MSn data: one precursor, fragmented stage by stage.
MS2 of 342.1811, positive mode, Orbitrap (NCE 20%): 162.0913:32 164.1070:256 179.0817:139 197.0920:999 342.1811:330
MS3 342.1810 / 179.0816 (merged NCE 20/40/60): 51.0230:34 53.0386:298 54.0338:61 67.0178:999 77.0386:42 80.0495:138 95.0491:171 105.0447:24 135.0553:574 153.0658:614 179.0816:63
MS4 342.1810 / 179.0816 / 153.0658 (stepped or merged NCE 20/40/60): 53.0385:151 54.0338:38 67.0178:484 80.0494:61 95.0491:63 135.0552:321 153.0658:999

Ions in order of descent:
C19H24N3O3+, minus C10H13NO gives C9H11N2O2+, minus C2H2 gives C7H9N2O2+
What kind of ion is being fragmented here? [M+H]+. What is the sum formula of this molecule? C19H23N3O3. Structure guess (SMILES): COc1ccc2c(c1)CCCN2C(=O)c1n[nH]c2c1CC(C)OC2C.
